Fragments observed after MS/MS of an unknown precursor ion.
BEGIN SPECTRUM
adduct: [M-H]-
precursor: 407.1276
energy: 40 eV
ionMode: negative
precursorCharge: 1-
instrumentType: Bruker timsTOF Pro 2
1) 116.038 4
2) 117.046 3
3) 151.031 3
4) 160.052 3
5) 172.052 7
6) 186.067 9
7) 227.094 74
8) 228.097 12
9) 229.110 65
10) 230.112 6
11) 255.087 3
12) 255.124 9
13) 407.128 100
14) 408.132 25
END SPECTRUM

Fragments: 255.124 C14H15N4O-, 229.110 C12H13N4O-, 227.094 C12H11N4O-
Formula: C22H21ClN4O2
Rdbe: 14
Groups: amide; benzene ring; piperazine; imidazole; aryl chloride
Smiles: O=C(c1ccc2[nH]cnc2c1)N1CCN(C(=O)C2(c3cccc(Cl)c3)CC2)CC1
